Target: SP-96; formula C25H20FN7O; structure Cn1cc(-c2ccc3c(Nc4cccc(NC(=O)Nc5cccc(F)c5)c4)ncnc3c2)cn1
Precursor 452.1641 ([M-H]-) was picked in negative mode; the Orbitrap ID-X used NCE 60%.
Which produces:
110.041=7% C6H5FN-; 197.083=8% C11H9N4-; 224.093=100% C12H10N5-; 248.093=8% C14H10N5-; 272.095=17%; 273.101=16%; 274.109=6%; 288.124=5% C17H14N5-; 299.104=24% C17H11N6-; 313.120=15% C18H13N6-; 315.135=70% C18H15N6-; 341.114=9% C19H13N6O-
